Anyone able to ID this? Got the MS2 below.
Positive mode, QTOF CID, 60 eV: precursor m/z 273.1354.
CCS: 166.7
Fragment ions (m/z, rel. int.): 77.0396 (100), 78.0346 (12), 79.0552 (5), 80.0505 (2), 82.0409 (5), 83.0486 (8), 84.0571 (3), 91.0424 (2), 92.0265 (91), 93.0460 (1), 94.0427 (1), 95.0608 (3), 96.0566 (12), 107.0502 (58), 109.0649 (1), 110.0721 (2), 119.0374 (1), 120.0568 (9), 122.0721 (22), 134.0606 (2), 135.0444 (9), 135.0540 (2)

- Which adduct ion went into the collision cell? [M+H]+
- Top-ranked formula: C14H16N4O2
- functional_groups: amide; methoxy; benzene ring
- Canonical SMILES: COc1cccc(C(=O)NC2CCc3ncnn3C2)c1
